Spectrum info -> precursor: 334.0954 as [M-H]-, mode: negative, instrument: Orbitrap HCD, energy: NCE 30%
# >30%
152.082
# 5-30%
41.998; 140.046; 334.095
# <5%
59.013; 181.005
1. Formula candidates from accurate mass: C11H18ClF4N3O2 (+0.9 ppm), C16H18ClN3O3 (-3.0 ppm), C14H17ClF3N3O (+4.3 ppm); 34 CHNOPSFCl formulas within 5 ppm
2. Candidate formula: C16H18ClN3O3
3. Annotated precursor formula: C16H17ClN3O3-
4. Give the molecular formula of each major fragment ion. 152.082 C7H10N3O-, 41.998 CNO-
5. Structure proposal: n1c(C)c(C(=O)NC(CC(=O)O)c2cccc(Cl)c2)c(C)n1C
6. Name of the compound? 3-(3-chlorophenyl)-3-[(1,3,5-trimethyl-1H-pyrazol-4-yl)formamido]propanoic acid
